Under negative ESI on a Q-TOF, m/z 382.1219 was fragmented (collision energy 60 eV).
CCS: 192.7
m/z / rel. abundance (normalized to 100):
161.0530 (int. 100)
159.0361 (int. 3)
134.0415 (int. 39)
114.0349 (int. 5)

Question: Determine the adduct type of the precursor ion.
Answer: [M-H]-
Question: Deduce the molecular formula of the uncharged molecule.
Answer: C20H18FN3O4
Question: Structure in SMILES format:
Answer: O=C(Nc1cnc2c(F)cccc2c1)C(=O)NC(CO)Cc1ccc(O)cc1
Question: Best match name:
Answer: N'-(8-fluoroquinolin-3-yl)-N-[(2R)-1-hydroxy-3-(4-hydroxyphenyl)propan-2-yl]ethanediamide
